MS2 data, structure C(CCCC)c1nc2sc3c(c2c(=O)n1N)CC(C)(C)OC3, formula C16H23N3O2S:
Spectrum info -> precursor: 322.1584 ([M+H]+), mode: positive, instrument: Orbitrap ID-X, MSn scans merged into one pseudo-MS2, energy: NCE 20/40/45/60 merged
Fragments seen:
ProductMz, intensity
322.158, 100
170.027, 58
264.116, 53
97.011, 43
178.032, 41
247.090, 32
123.026, 18
152.016, 17
